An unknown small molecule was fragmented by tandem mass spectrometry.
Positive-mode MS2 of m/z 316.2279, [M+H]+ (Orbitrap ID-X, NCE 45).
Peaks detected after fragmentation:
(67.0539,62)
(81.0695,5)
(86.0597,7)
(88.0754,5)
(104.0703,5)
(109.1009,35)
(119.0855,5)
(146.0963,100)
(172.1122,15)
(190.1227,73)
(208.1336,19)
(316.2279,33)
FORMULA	C20H29NO2
GROUPS	alcohol; tertiary amine; benzene ring
SMILES	O(CC(O)CN1CCc2ccccc2C1)CC1CC2CCC1C2
